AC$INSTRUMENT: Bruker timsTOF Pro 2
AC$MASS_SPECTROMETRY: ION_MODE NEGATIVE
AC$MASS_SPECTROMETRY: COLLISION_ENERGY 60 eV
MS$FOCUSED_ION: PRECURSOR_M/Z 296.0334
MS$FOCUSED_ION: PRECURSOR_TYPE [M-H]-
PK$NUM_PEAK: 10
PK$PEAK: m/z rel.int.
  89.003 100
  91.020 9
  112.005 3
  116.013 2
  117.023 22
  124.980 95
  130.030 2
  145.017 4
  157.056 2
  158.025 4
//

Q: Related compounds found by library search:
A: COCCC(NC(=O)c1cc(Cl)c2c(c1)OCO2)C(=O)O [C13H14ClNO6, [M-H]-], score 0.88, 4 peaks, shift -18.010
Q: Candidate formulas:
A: C13H12ClNO5 (+0.9 ppm), C15H11N3S2 (+4.2 ppm), C10H9FN5O3P (-6.8 ppm), C14H10F3NOS (-9.6 ppm); 59 CHNOPSFCl formulas within 10 ppm
Q: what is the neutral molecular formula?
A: C13H12ClNO5
Q: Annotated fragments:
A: 124.980 C6H2ClO-, 117.023 C7H3NO-, 89.003 C6HO-
Q: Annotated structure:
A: O=C(NC1(C(=O)O)CCC1)c1cc(Cl)c2c(c1)OCO2
